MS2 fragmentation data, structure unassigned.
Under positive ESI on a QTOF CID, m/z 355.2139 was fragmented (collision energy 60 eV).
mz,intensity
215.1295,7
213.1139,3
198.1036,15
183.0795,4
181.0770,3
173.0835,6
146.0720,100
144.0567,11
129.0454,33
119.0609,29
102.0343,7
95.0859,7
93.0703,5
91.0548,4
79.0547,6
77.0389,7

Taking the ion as [M+H]+, the neutral mass is 355.2139 - 1.0073 = 354.2066 Da.
We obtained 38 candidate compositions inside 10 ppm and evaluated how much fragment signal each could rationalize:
C13H26N10S +1.0 ppm, 85%
C20H26N4O2 +3.0 ppm, 93%
C15H24F2N8 -7.3 ppm, 90%
C13H23FN10O +7.3 ppm, 90%
best_formula=C20H26N4O2 ppm_error=+3.0 rdbe=10
Annotated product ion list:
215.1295 C12H15N4+, loss of C8H12O2
198.1036 C12H12N3+, loss of C8H15NO2
146.0720 C8H8N3+, loss of C12H19NO2
144.0567 C8H6N3+, loss of C12H21NO2
129.0454 C8H5N2+, loss of C12H22N2O2
95.0859 C7H11+, loss of C13H16N4O2
77.0389 C6H5+, loss of C14H22N4O2; phenyl
Q: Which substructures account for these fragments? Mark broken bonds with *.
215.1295 *Nc1nc2ccccc2nc1N1CCCC1
198.1036 *c1nc2ccccc2nc1N1CCCC1
146.0720 *Nc1nc2ccccc2nc1*
144.0567 *Nc1nc2ccccc2nc1*
Top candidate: 3-(oxan-4-yl)-N-[3-(pyrrolidin-1-yl)quinoxalin-2-yl]propanamide, C20H26N4O2, SMILES C(=O)(CCC1CCOCC1)Nc1nc2ccccc2nc1N1CCCC1
